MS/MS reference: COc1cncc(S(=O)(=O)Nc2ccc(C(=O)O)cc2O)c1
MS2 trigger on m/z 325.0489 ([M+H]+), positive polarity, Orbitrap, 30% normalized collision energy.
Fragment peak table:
strong (>30%): 174.0221
medium (5-30%): 109.0522 152.0342 153.0420
weak (<5%): 135.0315 141.0420 307.0388 325.0493
